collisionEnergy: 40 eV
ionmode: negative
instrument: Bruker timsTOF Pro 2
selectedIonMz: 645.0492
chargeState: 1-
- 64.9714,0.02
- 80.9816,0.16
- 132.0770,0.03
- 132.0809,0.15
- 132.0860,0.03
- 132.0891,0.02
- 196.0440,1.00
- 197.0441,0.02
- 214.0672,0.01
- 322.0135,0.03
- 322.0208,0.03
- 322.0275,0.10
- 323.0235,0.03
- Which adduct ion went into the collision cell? [2M-H]-
- Which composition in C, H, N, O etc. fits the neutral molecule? C14H13NO4S2
- Structure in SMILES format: CC1Cc2ccccc2N1S(=O)(=O)c1cc(C(=O)O)cs1
